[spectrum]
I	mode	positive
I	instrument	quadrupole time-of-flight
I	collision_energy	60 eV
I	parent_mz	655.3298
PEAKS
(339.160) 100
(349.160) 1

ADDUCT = [2M+Na]+
NEUTRAL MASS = 316.1699
FORMULA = C17H21FN4O
RDBE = 9
